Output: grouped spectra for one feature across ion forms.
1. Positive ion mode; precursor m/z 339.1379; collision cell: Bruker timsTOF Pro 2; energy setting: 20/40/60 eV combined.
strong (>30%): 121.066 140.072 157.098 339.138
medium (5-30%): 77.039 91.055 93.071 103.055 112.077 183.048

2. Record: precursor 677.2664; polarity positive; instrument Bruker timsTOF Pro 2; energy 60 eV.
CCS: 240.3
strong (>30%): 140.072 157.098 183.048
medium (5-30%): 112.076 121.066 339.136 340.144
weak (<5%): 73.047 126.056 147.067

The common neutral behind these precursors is 338.1306 from 339.1379 as [M+H]+; 338.1296 from 677.2664 as [2M+H]+.
Formula: C16H22N2O4S
Fragments: from the [M+H]+ precursor, 183.048 C9H11O2S+; 157.098 C7H13N2O2+; 140.072 C7H10NO2+; 112.077 C6H10NO+; 77.039 C6H5+
Smiles: CC(NC(=O)C1CCN(C)C(=O)C1)c1ccc(S(C)(=O)=O)cc1
Name: N-[1-(4-methanesulfonylphenyl)ethyl]-1-methyl-2-oxopiperidine-4-carboxamide
